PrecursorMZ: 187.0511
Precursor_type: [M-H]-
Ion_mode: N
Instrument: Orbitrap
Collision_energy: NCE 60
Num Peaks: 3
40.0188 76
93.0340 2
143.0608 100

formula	C10H8N2O2
smiles	O=C(O)c1ccccc1-c1ncc[nH]1
name	2-(1H-imidazol-2-yl)benzoic acid
